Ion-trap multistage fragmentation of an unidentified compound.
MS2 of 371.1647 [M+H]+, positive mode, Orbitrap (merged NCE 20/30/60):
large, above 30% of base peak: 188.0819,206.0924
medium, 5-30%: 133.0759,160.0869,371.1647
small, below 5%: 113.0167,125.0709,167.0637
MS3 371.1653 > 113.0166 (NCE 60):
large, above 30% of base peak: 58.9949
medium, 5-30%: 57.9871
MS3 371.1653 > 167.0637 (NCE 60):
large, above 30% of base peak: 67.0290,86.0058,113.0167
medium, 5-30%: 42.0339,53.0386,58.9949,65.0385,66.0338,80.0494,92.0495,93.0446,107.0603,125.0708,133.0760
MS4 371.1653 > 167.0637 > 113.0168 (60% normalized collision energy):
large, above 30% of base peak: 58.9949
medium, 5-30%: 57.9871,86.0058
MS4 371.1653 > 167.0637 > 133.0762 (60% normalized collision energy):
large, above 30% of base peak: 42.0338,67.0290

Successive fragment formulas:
C18H23N6OS+ -(C14H18N4O)-> C4H5N2S+
C18H23N6OS+ -(C10H12N4O)-> C8H11N2S+ -(C4H6)-> C4H5N2S+
C18H23N6OS+ -(C10H12N4O)-> C8H11N2S+ -(H2S)-> C8H9N2+
Question: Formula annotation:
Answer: C18H22N6OS
Question: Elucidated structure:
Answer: c12nc(C)cc(C)n1nc(C)c2C(=O)NC1CCN(c2nccs2)CC1
